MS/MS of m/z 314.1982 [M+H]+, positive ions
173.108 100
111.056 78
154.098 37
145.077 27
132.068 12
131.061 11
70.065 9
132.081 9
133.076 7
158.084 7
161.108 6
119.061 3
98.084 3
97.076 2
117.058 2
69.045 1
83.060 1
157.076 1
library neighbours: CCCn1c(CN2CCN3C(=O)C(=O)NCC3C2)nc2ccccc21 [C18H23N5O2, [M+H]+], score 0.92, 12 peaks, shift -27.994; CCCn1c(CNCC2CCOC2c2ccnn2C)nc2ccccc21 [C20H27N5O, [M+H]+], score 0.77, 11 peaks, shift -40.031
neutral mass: 313.1903
formula: C17H23N5O
fragments: 173.108 C11H13N2+; 154.098 C7H12N3O+; 145.077 C9H9N2+; 133.076 C8H9N2+; 132.068 C8H8N2+; 131.061 C8H7N2+; 111.056 C5H7N2O+; 70.065 C4H8N+
rdbe: 9
smiles: CCCn1c(CN2CCN3C(=O)NCC3C2)nc2ccccc21
name: 7-[(1-propyl-1H-1,3-benzodiazol-2-yl)methyl]-octahydroimidazo[1,5-a]pyrazin-3-one
instrument: Bruker timsTOF Pro 2
collision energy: 40 eV
ccs: 172.1
